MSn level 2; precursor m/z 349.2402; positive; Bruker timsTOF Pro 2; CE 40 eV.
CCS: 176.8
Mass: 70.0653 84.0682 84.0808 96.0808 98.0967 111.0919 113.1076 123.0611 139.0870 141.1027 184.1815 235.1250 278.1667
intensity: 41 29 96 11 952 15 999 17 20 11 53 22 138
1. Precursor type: [M+H]+
2. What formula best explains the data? C19H29FN4O
3. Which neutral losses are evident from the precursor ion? C4H9N (pyrrolidine) to 278.1667
4. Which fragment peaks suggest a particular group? 70.0653 = pyrrolinium (proline/pyrrolidine immonium)
5. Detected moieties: tertiary amine, urea, benzene ring, piperazine, pyrrolidine, aryl fluoride
6. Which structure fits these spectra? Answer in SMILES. O=C(NCCc1ccc(F)cc1)N1CCN(CCN2CCCC2)CC1
